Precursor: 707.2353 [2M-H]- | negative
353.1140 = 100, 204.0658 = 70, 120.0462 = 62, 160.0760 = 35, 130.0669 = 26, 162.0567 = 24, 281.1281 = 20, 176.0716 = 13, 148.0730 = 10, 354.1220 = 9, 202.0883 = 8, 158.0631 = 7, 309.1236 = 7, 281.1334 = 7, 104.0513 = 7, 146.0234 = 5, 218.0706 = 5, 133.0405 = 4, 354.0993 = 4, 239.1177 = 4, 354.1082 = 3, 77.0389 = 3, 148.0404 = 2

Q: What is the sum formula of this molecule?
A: C19H18N2O5
Q: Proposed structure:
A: N(Cc1cccc(C(=O)O)c1)C(=O)CN1C(=O)C(C)Oc2ccccc21
Q: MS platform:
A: Bruker timsTOF Pro 2
Q: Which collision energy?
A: 60 eV
Q: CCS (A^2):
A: 253.2
